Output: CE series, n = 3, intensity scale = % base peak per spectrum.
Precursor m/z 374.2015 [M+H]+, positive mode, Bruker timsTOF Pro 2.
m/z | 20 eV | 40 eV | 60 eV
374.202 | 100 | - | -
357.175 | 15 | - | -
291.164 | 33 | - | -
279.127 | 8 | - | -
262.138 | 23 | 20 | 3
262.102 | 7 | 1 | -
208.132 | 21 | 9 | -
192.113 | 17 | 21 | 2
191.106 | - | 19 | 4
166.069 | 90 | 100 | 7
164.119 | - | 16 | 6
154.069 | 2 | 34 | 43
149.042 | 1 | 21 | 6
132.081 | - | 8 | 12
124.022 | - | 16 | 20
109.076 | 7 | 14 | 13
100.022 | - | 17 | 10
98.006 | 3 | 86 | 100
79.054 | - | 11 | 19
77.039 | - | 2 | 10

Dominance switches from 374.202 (C19H28N5OS+) to 98.006 (C4H4NS+) across the collision energy range.
fragments	357.175 C19H25N4OS+, 291.164 C15H23N4S+, 262.138 C14H20N3S+, 208.132 C10H16N4O+, 192.113 C10H14N3O+, 191.106 C10H13N3O+, 166.069 C9H12NS+, 164.119 C9H14N3+
formula	C19H27N5OS
name	(5R,6S)-5-{[(2-cyclopentyl-1,3-thiazol-5-yl)methyl]amino}-6-(1-ethyl-1H-pyrazol-4-yl)piperidin-2-one
smiles	CCn1cc(C2NC(=O)CCC2NCc2cnc(C3CCCC3)s2)cn1
